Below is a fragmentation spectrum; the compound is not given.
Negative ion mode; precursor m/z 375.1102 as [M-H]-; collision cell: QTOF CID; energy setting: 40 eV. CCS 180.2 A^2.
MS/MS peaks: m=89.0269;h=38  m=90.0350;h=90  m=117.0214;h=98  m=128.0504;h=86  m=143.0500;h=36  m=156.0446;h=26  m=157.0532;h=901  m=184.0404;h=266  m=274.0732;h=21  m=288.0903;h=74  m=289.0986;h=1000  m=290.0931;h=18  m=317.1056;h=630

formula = C20H16N4O4
name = 2-{[4-(1-methyl-1H-1,2,3-benzotriazole-5-amido)naphthalen-1-yl]oxy}acetic acid
smiles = Cn1nnc2cc(C(=O)Nc3ccc(OCC(=O)O)c4ccccc34)ccc21
